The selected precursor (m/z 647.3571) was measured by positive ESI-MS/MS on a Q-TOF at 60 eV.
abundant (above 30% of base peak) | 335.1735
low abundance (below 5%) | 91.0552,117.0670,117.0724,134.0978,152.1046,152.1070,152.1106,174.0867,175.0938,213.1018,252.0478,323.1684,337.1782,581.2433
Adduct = [2M+Na]+
Formula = C19H24N2O2
Precursor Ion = C38H48N4NaO4+
Diagnostic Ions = 91.0552 = benzyl/tropylium
Smiles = O=C(NCCCc1ccccc1)NC(CO)Cc1ccccc1
